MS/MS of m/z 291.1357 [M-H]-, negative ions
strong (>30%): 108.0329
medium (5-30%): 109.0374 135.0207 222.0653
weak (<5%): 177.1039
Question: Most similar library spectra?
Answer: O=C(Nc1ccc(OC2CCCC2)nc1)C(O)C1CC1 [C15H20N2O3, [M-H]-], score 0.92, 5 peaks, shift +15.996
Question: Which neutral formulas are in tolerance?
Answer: C8H17F5N6 (-1.7 ppm), C15H20N2O4 (+2.3 ppm), C13H22F2N2OS (+3.0 ppm), C10H21ClN6O2 (+5.2 ppm), C16H21FN2S (+6.9 ppm); 23 CHNOPSFCl formulas within 10 ppm
Question: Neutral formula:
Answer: C15H20N2O4
Question: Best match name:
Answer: N-[6-(cyclopentyloxy)pyridin-3-yl]-3-hydroxyoxolane-3-carboxamide
Question: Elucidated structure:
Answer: O=C(Nc1ccc(OC2CCCC2)nc1)C1(O)CCOC1
Question: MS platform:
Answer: Bruker timsTOF Pro 2
Question: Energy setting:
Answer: 40 eV
Question: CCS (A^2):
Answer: 178.6
